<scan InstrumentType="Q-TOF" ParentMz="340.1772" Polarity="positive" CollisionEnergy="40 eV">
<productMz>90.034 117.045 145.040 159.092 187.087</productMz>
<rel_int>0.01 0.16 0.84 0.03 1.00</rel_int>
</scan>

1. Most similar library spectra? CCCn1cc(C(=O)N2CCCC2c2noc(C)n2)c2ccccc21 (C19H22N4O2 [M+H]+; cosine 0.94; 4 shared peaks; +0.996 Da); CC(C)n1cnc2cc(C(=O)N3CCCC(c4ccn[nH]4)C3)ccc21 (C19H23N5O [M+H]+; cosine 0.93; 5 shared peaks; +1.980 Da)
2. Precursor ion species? [M+H]+
3. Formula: C18H21N5O2
4. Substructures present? amide; benzene ring; pyrrolidine; imidazole
5. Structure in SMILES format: O=C(c1ccc2c(c1)ncn2C(C)C)N1CCCC1c1noc(C)n1
6. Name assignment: 5-[2-(5-methyl-1,2,4-oxadiazol-3-yl)pyrrolidine-1-carbonyl]-1-(propan-2-yl)-1H-1,3-benzodiazole
